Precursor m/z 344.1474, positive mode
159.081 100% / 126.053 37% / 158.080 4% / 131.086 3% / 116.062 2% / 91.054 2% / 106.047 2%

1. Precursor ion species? [M+H]+
2. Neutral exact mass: 343.1395
3. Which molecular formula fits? C17H20F3NO3
4. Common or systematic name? 2-(5,6-dimethyl-1-benzofuran-3-yl)-N-(1,1,1-trifluoro-3-methoxy-2-methylpropan-2-yl)acetamide
5. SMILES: COCC(C)(NC(=O)Cc1coc2cc(C)c(C)cc12)C(F)(F)F
6. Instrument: Bruker timsTOF Pro 2
7. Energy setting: 40 eV
8. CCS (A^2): 171.3
